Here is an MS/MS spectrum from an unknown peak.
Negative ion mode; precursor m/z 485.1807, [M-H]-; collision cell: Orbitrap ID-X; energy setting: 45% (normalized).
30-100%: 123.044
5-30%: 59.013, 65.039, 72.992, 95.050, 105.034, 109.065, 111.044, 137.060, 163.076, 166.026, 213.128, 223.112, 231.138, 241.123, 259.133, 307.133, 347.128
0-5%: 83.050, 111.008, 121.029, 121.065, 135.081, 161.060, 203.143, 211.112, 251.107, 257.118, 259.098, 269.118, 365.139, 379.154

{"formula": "C26H30O9", "class": "Steroids and steroid derivatives", "smiles": "CC1(C)OC2CC(=O)OCC23C1C(=O)C(O)C1(C)C3CCC2(C)C(c3ccoc3)OC(=O)C3OC321", "name": "Rutaevin", "main_family": "Rutaceae"}
